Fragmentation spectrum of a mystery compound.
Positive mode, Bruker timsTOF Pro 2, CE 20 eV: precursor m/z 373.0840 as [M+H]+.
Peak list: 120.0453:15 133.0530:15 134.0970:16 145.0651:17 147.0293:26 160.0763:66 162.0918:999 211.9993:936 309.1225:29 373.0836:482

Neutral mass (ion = [M+H]+): 373.0840 - 1.0073 = 372.0767 Da.
Of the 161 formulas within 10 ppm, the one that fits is C16H15F3N2O3S (+3.2 ppm, RDBE 9).
Fragments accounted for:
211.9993 C6H5F3NO2S+, loss of C10H11NO
162.0918 C10H12NO+, loss of C6H4F3NO2S
The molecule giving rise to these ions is c1cccc2c1N(S(=O)(=O)c1ccc(C(F)(F)F)nc1)CC(CC)O2 (C16H15F3N2O3S).
